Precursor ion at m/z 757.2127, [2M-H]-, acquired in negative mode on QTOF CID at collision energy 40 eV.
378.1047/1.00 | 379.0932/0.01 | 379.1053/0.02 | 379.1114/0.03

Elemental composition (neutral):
C19H17N5O2S
